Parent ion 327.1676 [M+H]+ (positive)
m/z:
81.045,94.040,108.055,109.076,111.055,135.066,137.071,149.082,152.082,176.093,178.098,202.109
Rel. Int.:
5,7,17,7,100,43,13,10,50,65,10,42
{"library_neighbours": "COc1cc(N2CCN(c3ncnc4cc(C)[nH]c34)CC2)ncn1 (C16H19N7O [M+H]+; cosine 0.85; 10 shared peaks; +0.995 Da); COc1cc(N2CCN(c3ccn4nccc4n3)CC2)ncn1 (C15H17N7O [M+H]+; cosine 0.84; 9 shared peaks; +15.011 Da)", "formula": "C15H18N8O", "precursor_ion": "C15H19N8O+", "fragments": "202.109 C10H12N5+, 176.093 C8H10N5+, 152.082 C7H10N3O+, 149.082 C7H9N4+, 137.071 C7H9N2O+, 135.066 C6H7N4+, 111.055 C5H7N2O+, 108.055 C5H6N3+", "groups": "methoxy, piperazine, pyrimidine", "smiles": "COc1cc(N2CCN(c3nccn4c(C)nnc34)CC2)ncn1", "instrument": "Orbitrap ID-X", "collision_energy": "60% (normalized)"}
